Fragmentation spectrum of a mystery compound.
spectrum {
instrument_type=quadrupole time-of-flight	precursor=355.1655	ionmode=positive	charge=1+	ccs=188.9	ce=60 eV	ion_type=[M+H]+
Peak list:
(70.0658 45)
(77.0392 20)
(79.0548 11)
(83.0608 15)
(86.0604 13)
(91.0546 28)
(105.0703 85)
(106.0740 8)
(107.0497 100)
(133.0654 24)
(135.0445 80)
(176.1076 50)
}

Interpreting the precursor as [M+H]+ gives M = 355.1655 - 1.0073, i.e. 354.1582 Da.
How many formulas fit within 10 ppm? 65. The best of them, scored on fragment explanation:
C20H22N2O4 +0.8 ppm, 100%
C13H22N8O2S -1.2 ppm, 100%
C17H23FN2O5 -2.5 ppm, 100%
C15H23ClN6O2 +3.2 ppm, 100%
C14H23N6O3P +3.7 ppm, 100%
Fragment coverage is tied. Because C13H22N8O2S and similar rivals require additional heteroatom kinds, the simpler C20H22N2O4 is chosen (+0.8 ppm; RDBE 11).
Formulas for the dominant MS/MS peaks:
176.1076 C11H14NO+, loss of C9H9NO3
135.0445 C8H7O2+, loss of C12H16N2O2
133.0654 C9H9O+, loss of C11H14N2O3
107.0497 C7H7O+, loss of C13H16N2O3
105.0703 C8H9+, loss of C12H14N2O4
91.0546 C7H7+, loss of C13H16N2O4; benzyl/tropylium
70.0658 C4H8N+, loss of C16H15NO4
Fragment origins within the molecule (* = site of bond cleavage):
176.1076 *C(C)N1CCOc2ccccc2C1
135.0445 *Cc1ccc(C(=O)O)cc1
133.0654 *CCOc1ccccc1C*
Best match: c1cc(CNC(=O)C(C)N2CCOc3ccccc3C2)ccc1C(=O)O [C20H22N2O4]
